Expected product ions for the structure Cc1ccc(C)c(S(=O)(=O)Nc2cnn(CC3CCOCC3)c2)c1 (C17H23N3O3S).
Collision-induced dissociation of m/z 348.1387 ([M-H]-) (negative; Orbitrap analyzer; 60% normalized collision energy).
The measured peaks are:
63.962 257 O2S-
105.071 51 C8H9-
121.066 28
169.032 999 C8H9O2S-
249.057 53
348.138 25 C17H22N3O3S-
